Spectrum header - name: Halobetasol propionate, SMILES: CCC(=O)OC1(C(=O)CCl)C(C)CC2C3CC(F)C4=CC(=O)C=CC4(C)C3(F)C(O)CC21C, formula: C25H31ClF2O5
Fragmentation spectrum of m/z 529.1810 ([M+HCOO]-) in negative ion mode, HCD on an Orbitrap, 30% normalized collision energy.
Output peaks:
44.9976; 100 CHO2-
73.0288; 3 C3H5O2-
427.1913; 11 C25H28FO5-
447.1973; 50 C25H29F2O5-
